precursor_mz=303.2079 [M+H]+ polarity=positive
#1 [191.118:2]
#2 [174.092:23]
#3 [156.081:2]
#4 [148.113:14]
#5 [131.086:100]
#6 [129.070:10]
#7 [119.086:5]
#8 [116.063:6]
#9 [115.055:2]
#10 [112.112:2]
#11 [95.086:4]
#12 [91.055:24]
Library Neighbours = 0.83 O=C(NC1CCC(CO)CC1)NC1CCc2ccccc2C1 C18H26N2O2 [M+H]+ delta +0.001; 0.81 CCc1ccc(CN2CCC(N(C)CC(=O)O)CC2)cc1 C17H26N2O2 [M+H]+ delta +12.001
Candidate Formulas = C18H26N2O2 (+4.0 ppm), C13H27ClN6 (+6.8 ppm), C15H27F5 (-8.8 ppm); 13 CHNOPSFCl formulas within 10 ppm
Formula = C18H26N2O2
Precursor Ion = C18H27N2O2+
Groups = alcohol, urea, benzene ring
Smiles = c12ccccc1CCN(C(=O)NC1CCCC1CCO)CC2
Instrument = Bruker timsTOF Pro 2
Collision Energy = 40 eV
